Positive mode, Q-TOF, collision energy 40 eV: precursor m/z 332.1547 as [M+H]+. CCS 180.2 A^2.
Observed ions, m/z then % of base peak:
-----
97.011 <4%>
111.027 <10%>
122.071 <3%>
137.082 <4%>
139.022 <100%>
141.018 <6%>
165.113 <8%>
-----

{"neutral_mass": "331.1467", "formula": "C16H21N5OS", "rdbe": "9", "smiles": "CCc1ccsc1C(=O)N1CC(N2CCn3c(C)nnc3C2)C1"}
